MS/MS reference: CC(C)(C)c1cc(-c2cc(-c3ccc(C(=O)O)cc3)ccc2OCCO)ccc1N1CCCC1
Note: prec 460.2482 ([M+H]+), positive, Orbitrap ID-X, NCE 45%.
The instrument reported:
TALL: [460.2483 / 57.0697 / 404.1860 / 362.1383 / 318.1122 / 372.1593 / 359.1512 / 360.1588]
